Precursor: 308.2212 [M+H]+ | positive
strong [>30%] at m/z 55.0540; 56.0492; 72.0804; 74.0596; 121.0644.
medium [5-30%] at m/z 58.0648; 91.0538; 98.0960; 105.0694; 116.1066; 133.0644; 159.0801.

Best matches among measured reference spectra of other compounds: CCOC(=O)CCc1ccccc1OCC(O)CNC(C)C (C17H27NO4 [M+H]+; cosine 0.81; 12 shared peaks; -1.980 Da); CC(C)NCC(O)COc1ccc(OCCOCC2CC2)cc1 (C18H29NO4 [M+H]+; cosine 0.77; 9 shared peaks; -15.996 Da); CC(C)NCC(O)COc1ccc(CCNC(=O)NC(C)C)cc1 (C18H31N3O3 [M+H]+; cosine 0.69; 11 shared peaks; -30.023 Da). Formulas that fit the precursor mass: C13H30ClN5O (+0.1 ppm), C11H26FN7O2 (+2.4 ppm), C18H29NO3 (-2.7 ppm); 6 CHNOPSFCl formulas within 5 ppm. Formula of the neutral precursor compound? C18H29NO3. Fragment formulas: 121.0644 C8H9O+; 105.0694 C8H9+; 98.0960 C6H12N+; 91.0538 C7H7+; 74.0596 C3H8NO+; 72.0804 C4H10N+; 56.0492 C3H6N+; 55.0540 C4H7+. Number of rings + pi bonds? 5. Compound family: Phenols / Tyrosols and derivatives. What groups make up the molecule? alcohol, secondary amine, benzene ring. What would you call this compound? Levobetaxolol. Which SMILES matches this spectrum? CC(C)NCC(O)COc1ccc(CCOCC2CC2)cc1. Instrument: Orbitrap ID-X. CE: NCE 60%.
